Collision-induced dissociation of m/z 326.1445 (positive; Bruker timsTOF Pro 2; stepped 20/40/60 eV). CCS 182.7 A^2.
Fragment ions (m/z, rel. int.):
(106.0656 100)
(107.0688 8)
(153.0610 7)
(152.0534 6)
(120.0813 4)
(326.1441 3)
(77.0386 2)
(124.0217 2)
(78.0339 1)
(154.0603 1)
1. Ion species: [M+H]+
2. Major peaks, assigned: 153.0610 C8H11NS+; 152.0534 C8H10NS+; 120.0813 C8H10N+; 106.0656 C7H8N+
3. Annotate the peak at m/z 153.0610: C8H11NS+
4. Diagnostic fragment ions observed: 77.0386 = phenyl
5. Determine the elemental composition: C17H19N5S
6. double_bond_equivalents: 11
7. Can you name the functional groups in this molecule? thioether, benzene ring, pyridine
8. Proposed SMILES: Cc1ccc(-n2nnnc2SCCCc2ccncc2)cc1C
